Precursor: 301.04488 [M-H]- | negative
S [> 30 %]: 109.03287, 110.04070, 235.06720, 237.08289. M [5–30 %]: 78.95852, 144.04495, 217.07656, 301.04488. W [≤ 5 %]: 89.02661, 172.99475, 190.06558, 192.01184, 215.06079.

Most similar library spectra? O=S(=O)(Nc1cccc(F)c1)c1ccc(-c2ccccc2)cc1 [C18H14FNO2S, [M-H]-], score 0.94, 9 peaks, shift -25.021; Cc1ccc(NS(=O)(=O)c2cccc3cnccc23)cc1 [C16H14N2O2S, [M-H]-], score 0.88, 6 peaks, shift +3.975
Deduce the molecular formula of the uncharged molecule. C15H11FN2O2S
What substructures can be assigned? aniline nitrogen, sulfonamide, benzene ring, pyridine, aryl fluoride
Proposed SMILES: O=S(=O)(Nc1cccc(F)c1)c1ccc2ncccc2c1
Instrument: Orbitrap ID-X
CE: 45% (normalized)
